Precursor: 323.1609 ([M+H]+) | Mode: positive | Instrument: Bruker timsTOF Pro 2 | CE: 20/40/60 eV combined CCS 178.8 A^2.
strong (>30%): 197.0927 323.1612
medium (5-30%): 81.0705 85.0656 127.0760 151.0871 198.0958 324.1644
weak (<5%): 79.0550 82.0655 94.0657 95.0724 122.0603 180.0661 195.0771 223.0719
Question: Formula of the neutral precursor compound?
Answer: C16H22N2O5
Question: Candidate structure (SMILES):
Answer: O=C(O)c1cc(C2CCN(C(=O)CC3CCCCO3)CC2)no1
